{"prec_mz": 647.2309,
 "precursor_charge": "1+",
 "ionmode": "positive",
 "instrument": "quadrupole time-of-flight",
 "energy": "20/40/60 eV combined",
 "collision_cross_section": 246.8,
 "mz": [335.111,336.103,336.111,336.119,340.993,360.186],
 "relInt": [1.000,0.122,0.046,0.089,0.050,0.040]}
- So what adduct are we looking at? [2M+Na]+
- Exact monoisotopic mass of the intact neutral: 312.1222
- State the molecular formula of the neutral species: C16H16N4O3
- Formula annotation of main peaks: 335.111 C16H16N4NaO3+
- RDBE: 11
